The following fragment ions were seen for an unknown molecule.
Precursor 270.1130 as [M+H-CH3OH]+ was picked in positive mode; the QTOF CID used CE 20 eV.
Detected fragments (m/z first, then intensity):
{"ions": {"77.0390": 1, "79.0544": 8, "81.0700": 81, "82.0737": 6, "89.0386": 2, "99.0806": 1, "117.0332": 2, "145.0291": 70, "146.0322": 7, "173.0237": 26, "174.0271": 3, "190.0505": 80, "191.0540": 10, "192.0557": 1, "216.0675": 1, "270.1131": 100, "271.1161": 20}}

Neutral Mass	301.1314
Formula	C17H19NO4
Rdbe	9
Groups	amide, methoxy, benzene ring
Smiles	COC1(C(C)NC(=O)c2cc3ccccc3c(=O)o2)CCC1
